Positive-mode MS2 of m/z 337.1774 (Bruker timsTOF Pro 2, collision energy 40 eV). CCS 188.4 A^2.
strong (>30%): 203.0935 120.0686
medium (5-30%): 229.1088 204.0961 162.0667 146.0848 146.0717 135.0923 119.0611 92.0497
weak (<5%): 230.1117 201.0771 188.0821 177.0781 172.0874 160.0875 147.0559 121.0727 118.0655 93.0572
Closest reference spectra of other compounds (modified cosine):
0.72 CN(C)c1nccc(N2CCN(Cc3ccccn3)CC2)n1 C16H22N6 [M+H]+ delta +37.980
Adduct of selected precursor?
[M+H]+
How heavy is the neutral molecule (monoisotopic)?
336.1699
Best-fit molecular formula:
C18H20N6O
Can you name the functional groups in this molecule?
tertiary amine; pyridine; piperazine
Structure, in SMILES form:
Cc1noc(-c2cccnc2N2CCN(Cc3ccccn3)CC2)n1
